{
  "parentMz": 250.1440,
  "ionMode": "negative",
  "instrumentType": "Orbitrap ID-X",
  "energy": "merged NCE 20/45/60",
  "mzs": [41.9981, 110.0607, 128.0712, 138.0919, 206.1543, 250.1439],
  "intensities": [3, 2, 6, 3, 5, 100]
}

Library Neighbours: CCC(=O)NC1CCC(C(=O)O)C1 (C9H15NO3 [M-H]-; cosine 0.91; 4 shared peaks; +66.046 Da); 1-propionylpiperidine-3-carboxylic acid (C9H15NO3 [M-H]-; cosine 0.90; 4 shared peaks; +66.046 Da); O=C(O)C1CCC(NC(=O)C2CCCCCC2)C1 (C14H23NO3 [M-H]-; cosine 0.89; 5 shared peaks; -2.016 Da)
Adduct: [M-H]-
Neutral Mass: 251.1521
Candidate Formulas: C8H22N5O2P (+0.7 ppm), C12H23F2NS (-2.6 ppm), C7H18FN7O2 (+2.7 ppm), C14H21NO3 (-3.5 ppm); 5 CHNOPSFCl formulas within 5 ppm
Formula: C14H21NO3
Fragments: 206.1543 C13H20NO-, 128.0712 C6H10NO2-
Diagnostic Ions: 41.9981 = cyanate
Groups: carboxylic acid; amide
Smiles: O=C(NC1(C(=O)O)CCCC1)C1CC12CCCC2
